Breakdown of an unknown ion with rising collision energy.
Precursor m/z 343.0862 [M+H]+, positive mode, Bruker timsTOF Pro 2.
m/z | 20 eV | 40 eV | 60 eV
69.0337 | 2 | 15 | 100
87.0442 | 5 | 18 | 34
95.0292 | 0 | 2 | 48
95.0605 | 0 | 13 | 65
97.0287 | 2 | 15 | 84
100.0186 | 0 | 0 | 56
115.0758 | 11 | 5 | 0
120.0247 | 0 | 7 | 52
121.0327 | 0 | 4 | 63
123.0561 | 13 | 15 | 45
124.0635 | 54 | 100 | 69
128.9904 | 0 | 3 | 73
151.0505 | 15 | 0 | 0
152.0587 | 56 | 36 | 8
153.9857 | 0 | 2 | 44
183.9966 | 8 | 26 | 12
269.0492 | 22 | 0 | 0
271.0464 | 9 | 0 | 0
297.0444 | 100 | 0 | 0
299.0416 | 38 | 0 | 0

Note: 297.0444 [C13H11ClFN2O3+] is the top peak at low CE, replaced by 69.0337 [C4H5O+] once the energy is high.
formula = C15H16ClFN2O4
smiles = CCOC1(c2nnc(COc3ccc(F)cc3Cl)o2)CCOC1
